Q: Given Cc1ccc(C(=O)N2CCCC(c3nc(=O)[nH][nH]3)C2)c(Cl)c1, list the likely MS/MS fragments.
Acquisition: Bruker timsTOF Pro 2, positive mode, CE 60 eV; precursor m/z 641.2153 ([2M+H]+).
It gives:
>30%: 153.010 [C8H6ClO+] | 5-30%: 157.080	157.076	113.034 | <5%: 188.117	155.012	154.062
